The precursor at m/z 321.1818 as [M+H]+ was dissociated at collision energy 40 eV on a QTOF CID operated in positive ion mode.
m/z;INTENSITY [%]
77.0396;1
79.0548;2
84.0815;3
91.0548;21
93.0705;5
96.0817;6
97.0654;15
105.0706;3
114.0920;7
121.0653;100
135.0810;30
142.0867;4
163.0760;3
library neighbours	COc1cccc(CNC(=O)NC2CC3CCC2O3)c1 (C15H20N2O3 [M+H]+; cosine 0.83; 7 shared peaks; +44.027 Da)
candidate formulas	C14H25FN2O5 (-0.7 ppm), C20H23F3 (-2.1 ppm), C17H24N2O4 (+2.9 ppm), C7H23ClF2N10 (-5.8 ppm), C17H25ClN4 (-7.0 ppm); 27 CHNOPSFCl formulas within 10 ppm
formula	C17H24N2O4
diagnostic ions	91.0548 = benzyl/tropylium
smiles	COc1ccccc1CCC(=O)NCC1(C(N)=O)CCOCC1
